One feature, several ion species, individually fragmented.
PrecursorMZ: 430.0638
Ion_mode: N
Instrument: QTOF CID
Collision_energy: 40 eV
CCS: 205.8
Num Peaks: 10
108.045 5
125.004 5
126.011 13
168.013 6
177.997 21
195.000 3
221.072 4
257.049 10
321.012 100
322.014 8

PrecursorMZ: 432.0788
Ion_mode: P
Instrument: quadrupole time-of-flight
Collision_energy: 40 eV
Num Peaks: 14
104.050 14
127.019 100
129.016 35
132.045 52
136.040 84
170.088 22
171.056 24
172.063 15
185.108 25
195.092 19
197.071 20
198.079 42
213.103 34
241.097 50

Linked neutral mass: 431.0711 from 430.0638 as [M-H]-, 431.0715 from 432.0788 as [M+H]+
formula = C20H18ClN3O4S
fragments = from the [M-H]- precursor, 321.012 C14H10ClN2O3S-, 177.997 C8H4NO2S-, 168.013 C7H6NO2S-, 126.011 C6H5ClN-, 108.045 C6H6NO-
smiles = Cc1ccc(NC(=O)c2cc(C3CC3)on2)cc1S(=O)(=O)Nc1ccccc1Cl
